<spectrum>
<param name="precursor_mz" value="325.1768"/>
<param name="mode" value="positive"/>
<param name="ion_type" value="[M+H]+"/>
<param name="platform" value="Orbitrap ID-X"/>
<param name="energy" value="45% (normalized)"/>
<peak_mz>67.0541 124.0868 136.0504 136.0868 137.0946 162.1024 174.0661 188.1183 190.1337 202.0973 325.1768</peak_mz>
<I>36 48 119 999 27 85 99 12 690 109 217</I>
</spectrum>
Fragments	202.0973 C11H12N3O+; 190.1337 C11H16N3+; 174.0661 C9H8N3O+; 136.0868 C7H10N3+; 136.0504 C6H6N3O+
Formula	C17H20N6O
Rdbe	11
Groups	aniline nitrogen; pyridine; piperidine; imidazole; pyrimidine
Smiles	CCc1cc(N2CCC(n3c(=O)[nH]c4cccnc43)CC2)ncn1
